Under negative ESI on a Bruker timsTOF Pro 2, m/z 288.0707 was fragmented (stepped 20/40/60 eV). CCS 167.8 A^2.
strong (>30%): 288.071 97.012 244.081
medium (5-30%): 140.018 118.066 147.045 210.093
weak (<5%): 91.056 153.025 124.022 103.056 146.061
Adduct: [M-H]-
Neutral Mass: 289.0773
Precursor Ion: C15H14NO3S-
Neutral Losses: CO2 (carbon dioxide) to 244.081
Formula: C15H15NO3S
Rdbe: 9
Smiles: Cc1cscc1C(=O)NC(Cc1ccccc1)C(=O)O
